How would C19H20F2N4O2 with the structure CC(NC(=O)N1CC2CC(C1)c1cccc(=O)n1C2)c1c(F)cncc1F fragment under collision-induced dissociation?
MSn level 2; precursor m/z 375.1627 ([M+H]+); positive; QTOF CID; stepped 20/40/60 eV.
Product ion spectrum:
375.164  100
217.098  39
160.077  22
148.077  12
146.061  10
189.103  10
174.092  9
191.119  8
133.053  4
172.077  3
158.061  3
134.060  2
Collision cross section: 175.2
